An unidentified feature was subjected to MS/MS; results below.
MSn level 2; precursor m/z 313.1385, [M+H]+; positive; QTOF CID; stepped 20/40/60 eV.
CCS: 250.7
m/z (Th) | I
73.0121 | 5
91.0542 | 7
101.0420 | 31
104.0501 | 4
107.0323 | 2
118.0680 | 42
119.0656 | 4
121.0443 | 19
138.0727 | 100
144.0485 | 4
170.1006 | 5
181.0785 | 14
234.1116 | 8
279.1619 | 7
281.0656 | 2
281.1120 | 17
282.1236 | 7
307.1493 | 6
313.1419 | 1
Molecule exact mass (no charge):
312.1308
Elemental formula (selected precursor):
C15H22FN2O2S+
MS2 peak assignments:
282.1236 C14H19FN2OS+; 138.0727 C8H9FN+; 101.0420 C5H9S+; 91.0542 C7H7+; 73.0121 C3H5S+
Fragment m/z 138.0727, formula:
C8H9FN+
Mass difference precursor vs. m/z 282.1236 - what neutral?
CH3O
Hallmark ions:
91.0542 = benzyl/tropylium
Empirical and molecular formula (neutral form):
C15H21FN2O2S
Total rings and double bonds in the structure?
6
Notes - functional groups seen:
methoxy; urea; thioether; benzene ring; aryl fluoride
In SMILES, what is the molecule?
COC(CNC(=O)NCC1(SC)CC1)c1ccc(F)cc1
